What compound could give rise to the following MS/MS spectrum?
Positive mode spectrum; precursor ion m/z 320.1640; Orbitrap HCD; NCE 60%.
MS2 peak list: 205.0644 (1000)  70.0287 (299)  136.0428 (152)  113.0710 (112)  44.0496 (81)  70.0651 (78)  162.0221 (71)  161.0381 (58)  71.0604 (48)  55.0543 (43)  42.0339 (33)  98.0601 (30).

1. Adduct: [M+H]+
2. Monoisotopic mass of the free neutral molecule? 319.1566
3. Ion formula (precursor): C13H26N3O4S+
4. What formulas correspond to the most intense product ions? 205.0644 C7H13N2O3S+, 136.0428 C4H10NO2S+, 70.0287 C3H4NO+
5. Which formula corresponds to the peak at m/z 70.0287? C3H4NO+
6. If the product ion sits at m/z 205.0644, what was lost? C6H13NO
7. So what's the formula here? C13H25N3O4S
8. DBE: 3
9. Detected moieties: tertiary amine; urea; morpholine
10. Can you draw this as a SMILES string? O=S1(=O)CCN(C(=O)NCCN2CCOCC2(C)C)CC1
